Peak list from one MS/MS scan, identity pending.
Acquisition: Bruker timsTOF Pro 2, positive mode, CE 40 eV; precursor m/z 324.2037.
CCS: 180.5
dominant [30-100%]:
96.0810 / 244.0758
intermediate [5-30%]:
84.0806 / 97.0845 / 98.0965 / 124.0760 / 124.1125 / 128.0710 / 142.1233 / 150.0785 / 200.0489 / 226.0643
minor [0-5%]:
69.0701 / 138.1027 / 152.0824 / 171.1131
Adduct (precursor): [M+H]+. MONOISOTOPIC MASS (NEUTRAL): 323.1957. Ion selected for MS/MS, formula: C15H26N5O3+. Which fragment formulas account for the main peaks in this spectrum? 171.1131 C8H15N2O2+; 138.1027 C7H12N3+; 128.0710 C6H10NO2+; 124.0760 C7H10NO+; 98.0965 C6H12N+; 96.0810 C6H10N+; 84.0806 C5H10N+; 69.0701 C5H9+. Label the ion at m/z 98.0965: C6H12N+. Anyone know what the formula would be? C15H25N5O3. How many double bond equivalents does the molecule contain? 6. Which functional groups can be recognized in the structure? carboxylic acid, secondary amine, tertiary amine, pyrrolidine, pyrazole. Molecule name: 2-[(3-methyl-1-{[(2-propyl-2,3-dihydro-1H-pyrazol-3-ylidene)carbamoyl]methyl}pyrrolidin-3-yl)amino]acetic acid. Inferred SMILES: CCCn1[nH]ccc1=NC(=O)CN1CCC(C)(NCC(=O)O)C1.
